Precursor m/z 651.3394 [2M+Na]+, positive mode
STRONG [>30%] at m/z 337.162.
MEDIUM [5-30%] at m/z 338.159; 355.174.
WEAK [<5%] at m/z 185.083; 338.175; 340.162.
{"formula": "C17H22N4O2", "groups": "amide, benzene ring, morpholine", "smiles": "CCc1ccc(C2CN(C(=O)c3cnnn3CC)CCO2)cc1", "instrument": "Bruker timsTOF Pro 2", "collision_energy": "20 eV", "ccs": "277.7"}
